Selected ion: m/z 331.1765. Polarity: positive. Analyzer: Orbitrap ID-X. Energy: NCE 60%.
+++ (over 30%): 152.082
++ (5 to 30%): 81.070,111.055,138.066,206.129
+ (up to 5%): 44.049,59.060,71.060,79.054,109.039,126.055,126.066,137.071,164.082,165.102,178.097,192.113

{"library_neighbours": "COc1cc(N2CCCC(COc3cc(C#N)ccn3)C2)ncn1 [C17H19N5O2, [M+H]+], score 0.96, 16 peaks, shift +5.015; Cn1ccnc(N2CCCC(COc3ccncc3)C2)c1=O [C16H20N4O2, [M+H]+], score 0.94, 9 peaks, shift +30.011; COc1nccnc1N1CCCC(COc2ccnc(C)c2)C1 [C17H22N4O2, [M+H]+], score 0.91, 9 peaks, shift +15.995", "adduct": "[M+H]+", "neutral_mass": "330.1692", "formula": "C17H22N4O3", "fragments": "206.129 C11H16N3O+, 152.082 C7H10N3O+, 138.066 C6H8N3O+, 111.055 C5H7N2O+, 81.070 C6H9+", "smiles": "COc1cc(N2CCCC(COc3cccc(OC)n3)C2)ncn1"}
